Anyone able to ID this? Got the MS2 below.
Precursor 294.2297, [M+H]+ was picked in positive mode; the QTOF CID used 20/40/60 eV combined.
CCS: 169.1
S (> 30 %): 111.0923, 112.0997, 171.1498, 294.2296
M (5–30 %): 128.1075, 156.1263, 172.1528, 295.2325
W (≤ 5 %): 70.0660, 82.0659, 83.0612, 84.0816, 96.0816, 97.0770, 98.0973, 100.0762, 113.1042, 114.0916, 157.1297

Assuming [M+H]+, what neutral mass results? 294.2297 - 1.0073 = 293.2224 Da.
Within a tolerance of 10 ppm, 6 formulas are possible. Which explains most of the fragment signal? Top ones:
C12H28FN5O2 -1.0 ppm, 72%
C13H32N3O2P -2.7 ppm, 72%
C15H27N5O +2.9 ppm, 91%
C12H31N5OS -8.6 ppm, 72%
Since C15H27N5O explains more fragment intensity than any rival, it was chosen (+2.9 ppm, RDBE 5).
Interpretation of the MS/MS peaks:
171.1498 C9H19N2O+, loss of C6H9N3
128.1075 C7H14NO+, loss of C8H14N4
112.0997 C6H12N2+, loss of C9H16N3O
111.0923 C6H11N2+, loss of C9H17N3O
97.0770 C5H9N2+, loss of C10H19N3O
84.0816 C5H10N+, loss of C10H18N4O
70.0660 C4H8N+, loss of C11H20N4O
Which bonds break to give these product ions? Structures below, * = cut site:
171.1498 *CN1CCN(CCOC)C(C)C1
97.0770 *N1CCN(*)C(C)C1
Assigned: 1-(2-methoxyethyl)-2-methyl-4-({5H,6H,7H,8H-[1,2,4]triazolo[4,3-a]pyridin-3-yl}methyl)piperazine / C15H27N5O / COCCN1CCN(Cc2nnc3n2CCCC3)CC1C
